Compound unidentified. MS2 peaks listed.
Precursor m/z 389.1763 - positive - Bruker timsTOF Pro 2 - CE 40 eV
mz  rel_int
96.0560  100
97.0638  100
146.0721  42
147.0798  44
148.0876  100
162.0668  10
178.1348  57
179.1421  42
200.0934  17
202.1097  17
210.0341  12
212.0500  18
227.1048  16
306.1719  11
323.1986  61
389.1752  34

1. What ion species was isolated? [M+H]+
2. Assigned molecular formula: C18H24N6O2S
3. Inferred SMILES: Cc1nn(C)c2ncc(S(=O)(=O)Nc3cc(CC4CCCCC4)n[nH]3)cc12
4. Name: N-[3-(cyclohexylmethyl)-1H-pyrazol-5-yl]-1,3-dimethyl-1H-pyrazolo[3,4-b]pyridine-5-sulfonamide
